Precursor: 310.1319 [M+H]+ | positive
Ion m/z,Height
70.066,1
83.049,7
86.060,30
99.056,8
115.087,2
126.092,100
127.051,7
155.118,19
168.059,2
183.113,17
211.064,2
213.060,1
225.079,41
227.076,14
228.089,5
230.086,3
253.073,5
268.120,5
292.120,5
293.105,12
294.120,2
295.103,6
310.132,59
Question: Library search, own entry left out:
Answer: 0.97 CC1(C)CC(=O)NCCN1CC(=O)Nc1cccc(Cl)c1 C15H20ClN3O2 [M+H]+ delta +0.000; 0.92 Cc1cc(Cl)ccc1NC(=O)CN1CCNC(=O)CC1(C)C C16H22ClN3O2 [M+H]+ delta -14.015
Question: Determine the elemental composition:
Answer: C15H20ClN3O2
Question: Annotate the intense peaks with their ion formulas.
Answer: 225.079 C11H14ClN2O+; 126.092 C7H12NO+; 86.060 C4H8NO+
Question: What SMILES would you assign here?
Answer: CC1(C)CC(=O)NCCN1CC(=O)Nc1ccc(Cl)cc1
Question: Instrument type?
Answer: Bruker timsTOF Pro 2
Question: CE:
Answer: 20 eV
Question: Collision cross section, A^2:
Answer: 175.7
